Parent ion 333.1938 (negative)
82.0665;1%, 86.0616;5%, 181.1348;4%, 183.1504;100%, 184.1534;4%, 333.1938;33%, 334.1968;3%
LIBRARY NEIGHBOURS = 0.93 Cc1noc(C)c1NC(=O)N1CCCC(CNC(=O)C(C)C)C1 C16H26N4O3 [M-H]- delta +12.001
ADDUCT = [M-H]-
FORMULA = C17H26N4O3
SMILES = O=C(NCC1CCCN(C(=O)Nc2cccn(C)c2=O)C1)C(C)C
INSTRUMENT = Bruker timsTOF Pro 2
COLLISION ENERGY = stepped 20/40/60 eV
CCS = 181.7
